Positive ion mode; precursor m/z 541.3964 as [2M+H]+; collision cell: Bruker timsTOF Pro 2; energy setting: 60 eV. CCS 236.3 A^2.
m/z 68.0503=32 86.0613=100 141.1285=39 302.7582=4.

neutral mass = 270.1943
formula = C14H26N2O3
precursor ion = C28H53N4O6+
smiles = CCC1(CC)C(NC(=O)C2COCCN2)CC1OC
name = N-(2,2-diethyl-3-methoxycyclobutyl)morpholine-3-carboxamide
